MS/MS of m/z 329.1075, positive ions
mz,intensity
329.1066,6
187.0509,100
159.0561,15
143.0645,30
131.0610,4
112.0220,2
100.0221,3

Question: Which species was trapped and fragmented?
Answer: [M+H]+
Question: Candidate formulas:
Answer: C16H16N4O2S (+2.5 ppm), C11H17ClN8S (+5.1 ppm), C8H12F4N8O2 (-5.2 ppm), C9H19ClFN6O2P (+6.9 ppm), C17H17N2O3P (+7.8 ppm); 75 CHNOPSFCl formulas within 10 ppm
Question: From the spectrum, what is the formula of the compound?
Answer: C16H16N4O2S
Question: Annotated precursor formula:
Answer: C16H17N4O2S+
Question: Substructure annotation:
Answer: amide, benzene ring, thiazole
Question: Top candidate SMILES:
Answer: Cc1csc(CN(C)C(=O)Cn2c(=O)cnc3ccccc32)n1
Question: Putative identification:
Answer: N-methyl-N-[(4-methyl-1,3-thiazol-2-yl)methyl]-2-(2-oxo-1,2-dihydroquinoxalin-1-yl)acetamide
Question: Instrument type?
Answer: Bruker timsTOF Pro 2
Question: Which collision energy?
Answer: 20 eV
Question: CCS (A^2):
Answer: 170.8
